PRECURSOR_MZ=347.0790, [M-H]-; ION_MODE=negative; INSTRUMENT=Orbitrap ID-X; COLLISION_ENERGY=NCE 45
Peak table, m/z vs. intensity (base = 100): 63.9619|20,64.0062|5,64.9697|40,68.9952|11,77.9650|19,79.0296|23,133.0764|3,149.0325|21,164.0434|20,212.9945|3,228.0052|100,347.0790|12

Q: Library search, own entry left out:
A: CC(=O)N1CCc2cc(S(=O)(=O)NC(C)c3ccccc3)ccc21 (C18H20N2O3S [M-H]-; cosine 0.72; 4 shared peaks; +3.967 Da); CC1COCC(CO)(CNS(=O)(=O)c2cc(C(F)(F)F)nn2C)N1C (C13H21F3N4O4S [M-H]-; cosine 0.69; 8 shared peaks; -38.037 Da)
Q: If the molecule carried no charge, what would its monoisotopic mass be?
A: 348.0868
Q: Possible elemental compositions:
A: C13H15F3N4O2S (-1.5 ppm), C9H22FN4O3PS2 (+2.2 ppm), C14H21Cl2F3O2 (-2.3 ppm), C18H20O3S2 (+2.6 ppm); 52 CHNOPSFCl formulas within 5 ppm
Q: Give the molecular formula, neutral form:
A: C13H15F3N4O2S
Q: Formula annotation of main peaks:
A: 149.0325 C5H4F3N2-, 79.0296 C4H3N2-, 77.9650 NO2S-, 64.9697 HO2S-, 63.9619 O2S-
Q: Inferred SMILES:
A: Cn1nc(C(F)(F)F)cc1S(=O)(=O)NCCCc1ccccn1
